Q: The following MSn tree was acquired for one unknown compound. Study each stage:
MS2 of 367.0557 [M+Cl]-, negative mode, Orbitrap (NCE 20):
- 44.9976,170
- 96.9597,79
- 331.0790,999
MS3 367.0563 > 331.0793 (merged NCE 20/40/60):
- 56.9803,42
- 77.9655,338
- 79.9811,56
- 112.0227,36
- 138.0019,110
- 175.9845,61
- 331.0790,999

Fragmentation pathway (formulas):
C13H20ClN2O4S2- -(ClH)-> C13H19N2O4S2-
FORMULA: C13H20N2O4S2
SMILES: C1OCCCC1CN(C)C(=O)c1sc(S(N)(=O)=O)cc1C
